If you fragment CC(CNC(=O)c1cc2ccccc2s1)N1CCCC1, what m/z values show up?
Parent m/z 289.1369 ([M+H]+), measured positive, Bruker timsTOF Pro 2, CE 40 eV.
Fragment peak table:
       m/z        int        Ion
================================
  161.0062        100    C9H5OS+
  218.0643          7 C12H12NOS+
  133.0111          6     C8H5S+
Ion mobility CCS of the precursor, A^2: 168.9
